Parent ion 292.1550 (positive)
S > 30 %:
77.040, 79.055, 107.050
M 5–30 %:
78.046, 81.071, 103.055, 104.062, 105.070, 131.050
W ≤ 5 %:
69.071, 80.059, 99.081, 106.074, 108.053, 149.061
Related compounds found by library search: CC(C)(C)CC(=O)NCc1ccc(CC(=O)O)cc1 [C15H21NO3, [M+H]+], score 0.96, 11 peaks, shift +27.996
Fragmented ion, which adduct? [M+H]+
From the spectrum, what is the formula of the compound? C16H21NO4
Which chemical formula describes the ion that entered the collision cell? C16H22NO4+
For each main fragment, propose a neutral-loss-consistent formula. 131.050 C9H7O+; 107.050 C7H7O+; 105.070 C8H9+; 104.062 C8H8+; 103.055 C8H7+; 81.071 C6H9+; 79.055 C6H7+; 77.040 C6H5+
Hallmark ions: 77.040 = phenyl
Resolved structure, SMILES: CC1(C(=O)NCc2ccc(CC(=O)O)cc2)CCOCC1
Instrument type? Bruker timsTOF Pro 2
Collision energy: 60 eV
Collision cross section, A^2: 172.7
